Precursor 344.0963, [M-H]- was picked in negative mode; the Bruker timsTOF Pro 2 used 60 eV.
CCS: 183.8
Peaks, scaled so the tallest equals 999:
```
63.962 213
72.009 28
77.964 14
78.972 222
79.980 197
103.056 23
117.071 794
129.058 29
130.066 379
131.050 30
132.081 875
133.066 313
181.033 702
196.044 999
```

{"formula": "C18H19NO4S", "smiles": "O=C(O)C(Cc1ccccc1)NS(=O)(=O)c1ccc2c(c1)CCC2"}
